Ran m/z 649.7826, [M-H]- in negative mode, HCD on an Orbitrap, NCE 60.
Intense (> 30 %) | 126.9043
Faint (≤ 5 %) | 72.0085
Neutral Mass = 650.7901
Formula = C15H12I3NO4
Smiles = NC(Cc1cc(I)c(Oc2ccc(O)c(I)c2)c(I)c1)C(=O)O
Name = liothyronine
Reported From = Homo sapiens
